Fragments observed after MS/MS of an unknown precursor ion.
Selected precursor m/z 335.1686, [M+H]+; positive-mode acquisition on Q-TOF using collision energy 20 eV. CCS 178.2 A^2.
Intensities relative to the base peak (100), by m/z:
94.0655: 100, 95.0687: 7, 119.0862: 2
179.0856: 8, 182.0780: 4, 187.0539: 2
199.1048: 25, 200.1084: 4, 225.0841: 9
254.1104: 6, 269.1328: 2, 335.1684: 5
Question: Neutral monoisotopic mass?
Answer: 334.1605
Question: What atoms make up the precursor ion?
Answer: C17H21F2N4O+
Question: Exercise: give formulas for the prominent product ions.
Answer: 254.1104 C12H14F2N3O+; 225.0841 C11H11F2N2O+; 199.1048 C10H13F2N2+; 182.0780 C10H10F2N+; 94.0655 C6H8N+
Question: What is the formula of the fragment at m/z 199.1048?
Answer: C10H13F2N2+
Question: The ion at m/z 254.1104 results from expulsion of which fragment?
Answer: C5H7N
Question: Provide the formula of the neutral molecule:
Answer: C17H20F2N4O
Question: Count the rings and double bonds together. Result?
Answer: 9
Question: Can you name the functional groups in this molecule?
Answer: aniline nitrogen; urea; benzene ring; pyrrolidine; aryl fluoride
Question: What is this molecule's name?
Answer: 1-[1-(2,4-difluorophenyl)pyrrolidin-3-yl]-3-[(1-methyl-1H-pyrrol-3-yl)methyl]urea
Question: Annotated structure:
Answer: Cn1ccc(CNC(=O)NC2CCN(c3ccc(F)cc3F)C2)c1
